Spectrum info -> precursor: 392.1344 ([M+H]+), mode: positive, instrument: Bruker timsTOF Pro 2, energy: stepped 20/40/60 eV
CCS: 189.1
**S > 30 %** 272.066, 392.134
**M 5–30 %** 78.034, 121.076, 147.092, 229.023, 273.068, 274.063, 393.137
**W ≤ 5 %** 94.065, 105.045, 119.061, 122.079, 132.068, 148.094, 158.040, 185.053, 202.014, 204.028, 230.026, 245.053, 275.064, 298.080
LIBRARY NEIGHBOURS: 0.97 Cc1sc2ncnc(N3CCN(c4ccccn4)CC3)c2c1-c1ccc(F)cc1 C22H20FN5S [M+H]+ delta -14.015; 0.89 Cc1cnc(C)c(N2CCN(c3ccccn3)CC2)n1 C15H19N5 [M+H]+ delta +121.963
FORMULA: C21H18FN5S
SMILES: Fc1ccc(-c2csc3ncnc(N4CCN(c5ccccn5)CC4)c23)cc1
NAME: 1-[5-(4-fluorophenyl)thieno[2,3-d]pyrimidin-4-yl]-4-(pyridin-2-yl)piperazine
